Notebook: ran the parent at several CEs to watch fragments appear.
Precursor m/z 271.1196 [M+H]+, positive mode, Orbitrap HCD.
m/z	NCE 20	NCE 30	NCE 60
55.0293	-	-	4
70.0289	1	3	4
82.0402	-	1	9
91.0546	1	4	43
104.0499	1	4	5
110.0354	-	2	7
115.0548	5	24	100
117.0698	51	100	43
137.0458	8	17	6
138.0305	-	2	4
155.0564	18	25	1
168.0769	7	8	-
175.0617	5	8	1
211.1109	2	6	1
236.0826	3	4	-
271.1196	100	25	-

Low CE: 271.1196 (C14H15N4O2+) most intense. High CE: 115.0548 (C9H7+) most intense.
Neutral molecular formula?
C14H14N4O2
Write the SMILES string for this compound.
O=C(NO)c1cnc(NC2(c3ccccc3)CC2)nc1
